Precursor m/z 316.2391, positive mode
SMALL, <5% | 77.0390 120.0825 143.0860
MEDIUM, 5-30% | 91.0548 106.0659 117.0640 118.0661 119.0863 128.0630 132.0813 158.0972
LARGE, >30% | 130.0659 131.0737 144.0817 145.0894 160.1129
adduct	[M+H]+
candidate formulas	C19H29N3O (+2.4 ppm), C18H34ClNO (-3.4 ppm), C9H27F2N9O (+3.7 ppm), C14H29F4N3 (+6.5 ppm), C16H33N3OS (-8.3 ppm); 8 CHNOPSFCl formulas within 10 ppm
formula	C19H29N3O
diagnostic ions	91.0548 = benzyl/tropylium
rdbe	7
smiles	C1CCC1C(C)Nc1ccccc1CN1CCCC(C(N)=O)C1
instrument	Bruker timsTOF Pro 2
collision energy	60 eV
